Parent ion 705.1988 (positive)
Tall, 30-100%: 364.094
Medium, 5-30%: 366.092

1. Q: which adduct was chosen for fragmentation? [2M+Na]+
2. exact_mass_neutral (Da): 341.1045
3. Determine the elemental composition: C14H19N3O5S
4. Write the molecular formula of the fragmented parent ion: C28H38N6NaO10S2+
5. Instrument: Bruker timsTOF Pro 2
6. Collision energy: 20 eV
7. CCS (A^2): 253.6
